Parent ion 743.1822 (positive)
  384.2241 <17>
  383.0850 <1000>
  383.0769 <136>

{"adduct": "[2M+Na]+", "neutral_mass": "360.0958", "formula": "C17H16N2O7", "fragments": "383.0850 C17H16N2NaO7+", "instrument": "Bruker timsTOF Pro 2", "collision_energy": "20 eV", "ccs": "268.3"}
